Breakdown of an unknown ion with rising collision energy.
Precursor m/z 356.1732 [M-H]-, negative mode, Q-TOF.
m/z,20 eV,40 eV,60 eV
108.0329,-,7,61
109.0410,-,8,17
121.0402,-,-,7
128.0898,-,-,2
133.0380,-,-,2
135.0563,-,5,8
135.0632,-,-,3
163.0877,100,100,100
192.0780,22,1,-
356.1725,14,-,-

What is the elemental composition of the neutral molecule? C18H23N5O3
Output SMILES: Cc1cc(NC(=O)N2CCC(Oc3cccnc3N3CCCC3)C2)no1
